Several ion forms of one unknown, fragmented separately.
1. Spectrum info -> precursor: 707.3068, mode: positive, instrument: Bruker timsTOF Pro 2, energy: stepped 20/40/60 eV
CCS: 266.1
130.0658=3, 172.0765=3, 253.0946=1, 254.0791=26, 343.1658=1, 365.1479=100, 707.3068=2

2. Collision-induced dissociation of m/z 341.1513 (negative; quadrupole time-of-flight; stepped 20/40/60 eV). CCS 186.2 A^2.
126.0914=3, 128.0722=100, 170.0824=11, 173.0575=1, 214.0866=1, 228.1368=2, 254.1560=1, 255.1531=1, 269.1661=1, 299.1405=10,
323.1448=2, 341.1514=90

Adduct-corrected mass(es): 342.1588 from 707.3068 as [2M+Na]+, 342.1586 from 341.1513 as [M-H]-.
Formula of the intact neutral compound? C19H22N2O4
Which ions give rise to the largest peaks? from the [M-H]- precursor, 299.1405 C17H19N2O3-; 170.0824 C8H12NO3-; 128.0722 C6H10NO2-
Molecular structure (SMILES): CC(=O)N1C=Cc2ccccc2C1CC(=O)NC1(C(=O)O)CCCC1
